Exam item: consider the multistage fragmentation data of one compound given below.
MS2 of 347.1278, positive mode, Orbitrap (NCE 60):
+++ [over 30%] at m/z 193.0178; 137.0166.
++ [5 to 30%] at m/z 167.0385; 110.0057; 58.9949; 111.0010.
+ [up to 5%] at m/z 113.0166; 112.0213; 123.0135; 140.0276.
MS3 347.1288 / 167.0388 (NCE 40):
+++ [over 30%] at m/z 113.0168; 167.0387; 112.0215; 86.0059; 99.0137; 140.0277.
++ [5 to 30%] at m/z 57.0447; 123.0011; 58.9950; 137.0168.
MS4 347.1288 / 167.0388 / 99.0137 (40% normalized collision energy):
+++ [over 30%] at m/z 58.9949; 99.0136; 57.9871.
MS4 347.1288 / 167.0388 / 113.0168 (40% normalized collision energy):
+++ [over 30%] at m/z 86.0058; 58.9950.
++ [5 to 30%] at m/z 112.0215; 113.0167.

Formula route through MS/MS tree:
C15H19N6O2S+, minus C9H12N2O2 gives C6H7N4S+, minus C2H2N2 gives C4H5N2S+
What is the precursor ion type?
[M+H]+
Elemental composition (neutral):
C15H18N6O2S
Write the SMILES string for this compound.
O=C1CCC(NC(=O)Nc2cn[nH]c2-c2nccs2)C2(CCC2)N1
